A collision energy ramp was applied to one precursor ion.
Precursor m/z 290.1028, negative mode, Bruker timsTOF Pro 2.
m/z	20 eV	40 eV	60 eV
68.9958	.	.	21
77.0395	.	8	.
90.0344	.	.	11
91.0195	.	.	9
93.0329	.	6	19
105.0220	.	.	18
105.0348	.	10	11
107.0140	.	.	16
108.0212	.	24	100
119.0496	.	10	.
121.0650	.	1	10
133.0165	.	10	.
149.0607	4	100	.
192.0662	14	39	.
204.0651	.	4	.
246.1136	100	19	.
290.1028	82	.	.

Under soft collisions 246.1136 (C14H16NO3-) leads; under hard collisions 108.0212 (C6H4O2-) leads.
What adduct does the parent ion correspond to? [M-H]-. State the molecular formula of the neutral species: C15H17NO5. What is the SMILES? O=C(O)C1CCN(C(=O)c2ccc3c(c2)OCCCO3)C1.
